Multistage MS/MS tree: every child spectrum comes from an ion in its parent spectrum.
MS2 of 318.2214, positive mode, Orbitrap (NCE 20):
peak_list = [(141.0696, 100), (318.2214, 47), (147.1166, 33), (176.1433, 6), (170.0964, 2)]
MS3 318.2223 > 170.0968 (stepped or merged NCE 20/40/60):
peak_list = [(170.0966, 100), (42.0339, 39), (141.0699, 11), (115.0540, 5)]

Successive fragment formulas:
C23H28N+ -(C11H16)-> C12H12N+
- Ion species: [M+H]+
- State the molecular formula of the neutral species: C23H27N
- Class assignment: Naphthalenes
- Proposed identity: butenafine
- Output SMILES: c12ccccc1cccc2CN(C)Cc1ccc(C(C)(C)C)cc1
